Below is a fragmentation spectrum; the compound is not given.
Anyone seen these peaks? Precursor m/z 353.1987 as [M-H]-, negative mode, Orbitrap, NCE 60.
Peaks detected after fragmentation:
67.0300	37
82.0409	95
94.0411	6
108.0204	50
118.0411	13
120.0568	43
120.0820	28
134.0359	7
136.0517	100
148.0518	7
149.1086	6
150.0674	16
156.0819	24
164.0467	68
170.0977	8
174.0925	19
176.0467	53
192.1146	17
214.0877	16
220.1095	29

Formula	C20H26N4O2
Smiles	Cc1cccc(N2CC(C(=O)Nc3ccnn3C(C)(C)C)CC2=O)c1C
